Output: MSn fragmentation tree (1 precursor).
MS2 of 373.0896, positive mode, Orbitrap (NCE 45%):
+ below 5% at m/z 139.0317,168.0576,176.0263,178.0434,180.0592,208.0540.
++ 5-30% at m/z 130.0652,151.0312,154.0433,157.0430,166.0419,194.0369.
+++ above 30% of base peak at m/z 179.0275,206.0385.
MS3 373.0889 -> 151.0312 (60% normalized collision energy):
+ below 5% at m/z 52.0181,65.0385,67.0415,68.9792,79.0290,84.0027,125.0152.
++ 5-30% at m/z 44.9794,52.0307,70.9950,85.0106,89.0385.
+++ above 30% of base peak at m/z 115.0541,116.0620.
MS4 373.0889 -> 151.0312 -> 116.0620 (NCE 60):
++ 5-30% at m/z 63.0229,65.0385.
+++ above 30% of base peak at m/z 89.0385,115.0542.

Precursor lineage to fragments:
C18H18ClN4OS+ -(C9H10N4OS)-> C9H8Cl+ -(Cl)-> C9H8+
The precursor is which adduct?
[M+H]+
Formula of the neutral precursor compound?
C18H17ClN4OS
Q: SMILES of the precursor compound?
CCc1csc(-n2cc(C(=O)N3CCc4c(Cl)cccc4C3)cn2)n1
